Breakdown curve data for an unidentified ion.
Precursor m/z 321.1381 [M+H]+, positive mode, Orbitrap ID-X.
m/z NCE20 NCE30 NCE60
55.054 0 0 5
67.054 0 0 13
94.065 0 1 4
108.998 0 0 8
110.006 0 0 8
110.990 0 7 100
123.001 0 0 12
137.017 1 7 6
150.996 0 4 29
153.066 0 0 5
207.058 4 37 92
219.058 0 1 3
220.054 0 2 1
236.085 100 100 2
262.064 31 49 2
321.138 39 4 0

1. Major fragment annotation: 262.064 C12H12N3O2S+, 236.085 C11H14N3OS+, 207.058 C10H11N2OS+, 150.996 C6H3N2OS+, 123.001 C5H3N2S+, 67.054 C5H7+
2. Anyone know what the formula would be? C15H20N4O2S
3. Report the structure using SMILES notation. CC(C)NC(=O)N1CCCC(c2nnc(-c3cccs3)o2)C1
